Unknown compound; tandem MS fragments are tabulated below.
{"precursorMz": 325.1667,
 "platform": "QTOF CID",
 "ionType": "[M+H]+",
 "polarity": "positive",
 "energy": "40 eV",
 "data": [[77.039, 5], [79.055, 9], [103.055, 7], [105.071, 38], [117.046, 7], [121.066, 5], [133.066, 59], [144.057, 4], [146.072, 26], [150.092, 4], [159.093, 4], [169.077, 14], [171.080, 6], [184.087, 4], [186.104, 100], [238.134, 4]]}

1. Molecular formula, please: C18H20N4O2
2. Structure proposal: CC(=O)NCc1ccc(C2CCCN2c2nccc(C)c2C#N)o1
3. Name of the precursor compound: N-({5-[1-(3-cyano-4-methylpyridin-2-yl)pyrrolidin-2-yl]furan-2-yl}methyl)acetamide
